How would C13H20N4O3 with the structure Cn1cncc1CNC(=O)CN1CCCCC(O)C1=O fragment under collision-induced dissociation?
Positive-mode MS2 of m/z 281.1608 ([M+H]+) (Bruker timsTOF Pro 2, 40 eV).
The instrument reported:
(142.0867, 4) <C7H12NO2+>
(138.0668, 2) <C6H8N3O+>
(114.0915, 10) <C6H12NO+>
(112.0871, 3) <C5H10N3+>
(95.0607, 100) <C5H7N2+>
(83.0608, 7) <C4H7N2+>
